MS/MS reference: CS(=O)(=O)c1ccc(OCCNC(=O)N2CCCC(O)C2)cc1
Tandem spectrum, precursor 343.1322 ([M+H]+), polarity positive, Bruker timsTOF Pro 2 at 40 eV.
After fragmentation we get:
masses = [67.054, 82.065, 84.081, 85.066, 102.092, 110.061, 128.071, 171.114]
heights = [0.035, 0.023, 1.000, 0.030, 0.126, 0.038, 0.130, 0.072]
